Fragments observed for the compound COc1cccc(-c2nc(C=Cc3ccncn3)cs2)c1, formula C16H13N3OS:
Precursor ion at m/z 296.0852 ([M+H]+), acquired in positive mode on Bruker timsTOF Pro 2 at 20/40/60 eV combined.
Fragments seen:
109.0111|7% 118.0530|8% 119.0607|12% 136.0222|5% 163.0330|20% 188.0284|6% 280.0544|18% 296.0869|100%
